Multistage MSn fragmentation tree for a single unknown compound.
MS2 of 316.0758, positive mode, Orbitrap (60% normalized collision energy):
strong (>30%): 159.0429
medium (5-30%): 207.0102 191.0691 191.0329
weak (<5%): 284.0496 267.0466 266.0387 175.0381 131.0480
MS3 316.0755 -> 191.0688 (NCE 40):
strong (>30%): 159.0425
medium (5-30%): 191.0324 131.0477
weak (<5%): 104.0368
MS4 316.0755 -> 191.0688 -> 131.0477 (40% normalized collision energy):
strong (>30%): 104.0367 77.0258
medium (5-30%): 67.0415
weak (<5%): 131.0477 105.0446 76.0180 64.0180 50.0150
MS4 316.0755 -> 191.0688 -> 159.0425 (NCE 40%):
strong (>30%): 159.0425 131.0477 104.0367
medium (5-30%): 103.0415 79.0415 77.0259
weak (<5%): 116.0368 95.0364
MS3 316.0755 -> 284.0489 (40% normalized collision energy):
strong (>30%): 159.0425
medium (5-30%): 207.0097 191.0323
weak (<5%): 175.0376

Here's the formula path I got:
C15H14N3O3S+ -(C6H5OS)-> C9H9N3O2+ -(C2H4O2)-> C7H5N3+
C15H14N3O3S+ -(C6H5OS)-> C9H9N3O2+ -(CH4O)-> C8H5N3O+
C15H14N3O3S+ -(CH4O)-> C14H10N3O2S+
adduct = [M+H]+
formula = C15H13N3O3S
class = Benzimidazoles
smiles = COC(=O)Nc1nc2ccc([S+]([O-])c3ccccc3)cc2[nH]1
